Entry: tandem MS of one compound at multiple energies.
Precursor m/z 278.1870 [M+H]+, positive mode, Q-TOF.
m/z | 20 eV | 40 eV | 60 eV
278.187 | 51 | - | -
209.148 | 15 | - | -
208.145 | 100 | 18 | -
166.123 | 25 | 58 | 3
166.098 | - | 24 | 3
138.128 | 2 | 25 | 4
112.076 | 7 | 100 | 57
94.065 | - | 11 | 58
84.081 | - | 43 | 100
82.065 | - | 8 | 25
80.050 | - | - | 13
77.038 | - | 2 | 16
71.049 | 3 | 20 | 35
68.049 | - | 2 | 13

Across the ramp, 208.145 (C11H18N3O+) is the base peak at the low end and 84.081 (C5H10N+) at the high end.
FRAGMENTS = 208.145 C11H18N3O+; 166.098 C8H12N3O+; 138.128 C9H16N+; 94.065 C6H8N+; 84.081 C5H10N+; 82.065 C5H8N+; 80.050 C5H6N+; 77.038 C6H5+
FORMULA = C15H23N3O2
SMILES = C1COC(c2noc(C3CCN(CC4CC4)CC3)n2)C1
